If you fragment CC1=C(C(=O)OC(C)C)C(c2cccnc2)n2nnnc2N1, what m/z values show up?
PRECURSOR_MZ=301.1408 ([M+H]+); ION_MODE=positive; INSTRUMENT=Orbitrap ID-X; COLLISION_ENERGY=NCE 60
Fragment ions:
{80.049 100 (C5H6N+), 90.034 11 (C6H4N+), 92.049 5 (C6H6N+), 105.044 6, 116.049 9, 117.045 59, 118.052 46, 119.060 16, 130.065 13 (C9H8N+), 131.060 28, 135.055 21, 143.060 24 (C9H7N2+), 144.056 30, 145.076 8 (C9H9N2+), 152.045 8, 158.071 39, 170.072 7, 185.082 10, 213.078 8, 231.088 4}
